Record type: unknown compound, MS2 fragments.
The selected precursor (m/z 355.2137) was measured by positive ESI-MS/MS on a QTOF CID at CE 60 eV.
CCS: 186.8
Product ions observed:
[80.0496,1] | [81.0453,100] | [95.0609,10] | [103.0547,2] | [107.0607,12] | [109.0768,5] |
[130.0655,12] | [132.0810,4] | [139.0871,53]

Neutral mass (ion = [M+H]+): 355.2137 - 1.0073 = 354.2064 Da.
Mass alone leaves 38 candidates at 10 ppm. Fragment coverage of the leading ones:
C17H27FN4O3 -0.8 ppm, 100%
C18H31N2O3P -2.3 ppm, 100%
C20H26N4O2 +2.4 ppm, 100%
Equal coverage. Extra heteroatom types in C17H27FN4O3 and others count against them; C20H26N4O2 stands (+2.4 ppm, RDBE 10).
Fragment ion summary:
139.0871 C7H11N2O+, loss of C13H16N2O
132.0810 C9H10N+, loss of C11H17N3O2
130.0655 C9H8N+, loss of C11H19N3O2
109.0768 C6H9N2+, loss of C14H18N2O2
107.0607 C6H7N2+, loss of C14H20N2O2
95.0609 C5H7N2+, loss of C15H20N2O2
81.0453 C4H5N2+, loss of C16H22N2O2
Rough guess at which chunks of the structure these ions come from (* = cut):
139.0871 *Cc1cnn(CCOC)c1
132.0810 *C1Cc2ccccc2CN1*
130.0655 *C1Cc2ccccc2CN1*
109.0768 *CCn1cc(C*)cn1
The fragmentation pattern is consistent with COCCn1cc(CN2Cc3ccccc3CC2C(=O)NC2CC2)cn1, formula C20H26N4O2.
